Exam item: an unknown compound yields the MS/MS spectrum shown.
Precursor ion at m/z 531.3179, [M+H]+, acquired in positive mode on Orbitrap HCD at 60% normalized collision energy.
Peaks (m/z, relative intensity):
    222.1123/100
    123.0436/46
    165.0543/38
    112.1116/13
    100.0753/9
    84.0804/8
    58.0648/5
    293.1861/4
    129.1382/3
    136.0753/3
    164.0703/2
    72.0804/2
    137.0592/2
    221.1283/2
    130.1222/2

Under [M+H]+, neutral M equals 531.3179 - 1.0073 = 530.3106 Da.
Within 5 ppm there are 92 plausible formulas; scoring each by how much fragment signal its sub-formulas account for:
C28H42N4O6 +0.4 ppm, 100%
C21H42N10O4S -0.9 ppm, 100%
C25H43FN4O7 -1.8 ppm, 100%
C23H43ClN8O4 +2.0 ppm, 100%
Candidate C28H42N4O6 preferred (+0.4 ppm, RDBE 10); candidates such as C21H42N10O4S achieve the same coverage only with more heteroatom kinds.
Observed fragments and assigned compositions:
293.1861 C16H25N2O3+, loss of C12H18N2O3
222.1123 C12H16NO3+, loss of C16H27N3O3
165.0543 C9H9O3+, loss of C19H34N4O3
129.1382 C7H17N2+, loss of C21H26N2O6
123.0436 C7H7O2+, loss of C21H36N4O4
112.1116 C7H14N+, loss of C21H29N3O6
100.0753 C5H10NO+, loss of C23H33N3O5
84.0804 C5H10N+, loss of C23H33N3O6
58.0648 C3H8N+, loss of C25H35N3O6
Final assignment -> Kukoamine B, C28H42N4O6, NCCCN(CCCCNCCCNC(=O)CCc1ccc(O)c(O)c1)C(=O)CCc1ccc(O)c(O)c1
Biosynthetic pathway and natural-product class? Alkaloids; Ornithine alkaloids
Where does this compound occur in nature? Solanum tuberosum, Lycium chinense
